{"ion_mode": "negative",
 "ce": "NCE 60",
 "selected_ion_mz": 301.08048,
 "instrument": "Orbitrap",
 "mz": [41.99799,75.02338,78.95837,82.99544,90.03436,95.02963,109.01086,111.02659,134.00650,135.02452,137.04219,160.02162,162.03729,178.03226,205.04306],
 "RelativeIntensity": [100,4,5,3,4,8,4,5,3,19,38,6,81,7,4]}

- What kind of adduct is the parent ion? [M-H]-
- Give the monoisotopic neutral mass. 302.0889
- Formula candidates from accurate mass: C19H14N2S (0.0 ppm), C13H13F3N2O3 (-0.2 ppm), C14H17F2O3P (-1.9 ppm), C16H15FN2OS (-3.8 ppm), C10H14N4O7 (+5.0 ppm); 28 CHNOPSFCl formulas within 5 ppm
- What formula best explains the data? C16H15FN2OS
- Annotated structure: C(=O)(NN=Cc1cccc(F)c1)c1csc2c1CCCC2
